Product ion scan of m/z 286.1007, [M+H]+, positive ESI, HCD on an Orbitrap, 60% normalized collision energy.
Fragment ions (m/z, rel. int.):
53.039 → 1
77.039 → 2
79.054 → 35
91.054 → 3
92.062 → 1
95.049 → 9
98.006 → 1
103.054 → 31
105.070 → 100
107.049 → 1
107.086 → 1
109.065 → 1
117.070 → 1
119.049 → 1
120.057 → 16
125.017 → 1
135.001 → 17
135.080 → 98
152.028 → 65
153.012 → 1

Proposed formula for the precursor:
C15H16N3OS+
Neutral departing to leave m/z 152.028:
C9H10O
Based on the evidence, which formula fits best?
C15H15N3OS
Substructures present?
methoxy; aniline nitrogen; benzene ring; thiophene; pyrimidine
Annotated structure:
COc1ccc(C(C)Nc2ncnc3sccc23)cc1
